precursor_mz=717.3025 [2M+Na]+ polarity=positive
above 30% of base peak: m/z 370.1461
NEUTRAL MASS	347.1569
FORMULA	C14H20F3N5O2
FRAGMENTS	370.1461 C14H20F3N5NaO2+
INSTRUMENT	Bruker timsTOF Pro 2
COLLISION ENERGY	20 eV
CCS	257.4
